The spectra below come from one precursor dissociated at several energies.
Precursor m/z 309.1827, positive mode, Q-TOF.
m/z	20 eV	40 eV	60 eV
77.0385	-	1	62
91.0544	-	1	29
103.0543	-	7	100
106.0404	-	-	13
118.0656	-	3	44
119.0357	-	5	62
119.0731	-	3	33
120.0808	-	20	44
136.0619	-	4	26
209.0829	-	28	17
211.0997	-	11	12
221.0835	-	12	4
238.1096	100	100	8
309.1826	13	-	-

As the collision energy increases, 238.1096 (C13H12N5+) gives way to 103.0543 (C8H7+) as the dominant ion.
{"adduct": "[M+H]+", "formula": "C17H20N6", "smiles": "c1n[nH]c2ncnc(NCC(c3ccccc3)N3CCCC3)c12"}
